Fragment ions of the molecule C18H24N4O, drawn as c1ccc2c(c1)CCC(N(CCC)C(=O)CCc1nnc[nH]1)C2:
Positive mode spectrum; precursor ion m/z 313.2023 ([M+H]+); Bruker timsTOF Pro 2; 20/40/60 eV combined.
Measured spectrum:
S [30-100%]: m/z 91.0549 96.0562 124.0511 131.0861 190.1596 313.2032
M [5-30%]: m/z 115.0548 116.0624 129.0704 183.1247
W [0-5%]: m/z 123.0670 165.1144
Ion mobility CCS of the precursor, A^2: 183.2
